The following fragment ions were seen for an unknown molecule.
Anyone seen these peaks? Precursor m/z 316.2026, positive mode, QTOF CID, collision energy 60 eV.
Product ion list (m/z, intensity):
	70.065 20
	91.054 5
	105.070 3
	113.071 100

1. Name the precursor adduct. [M+H]+
2. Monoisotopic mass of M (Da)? 315.1947
3. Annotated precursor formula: C18H26N3O2+
4. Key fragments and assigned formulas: 113.071 C5H9N2O+; 105.070 C8H9+; 91.054 C7H7+; 70.065 C4H8N+
5. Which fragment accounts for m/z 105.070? C8H9+
6. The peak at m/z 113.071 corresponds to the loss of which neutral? C13H17NO
7. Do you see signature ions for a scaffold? 91.054 = benzyl/tropylium
8. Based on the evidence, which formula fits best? C18H25N3O2
9. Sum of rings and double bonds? 8
10. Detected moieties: urea, benzene ring
11. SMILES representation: Cc1nc(NC(=O)NC(Cc2ccccc2)C(C)(C)C)oc1C
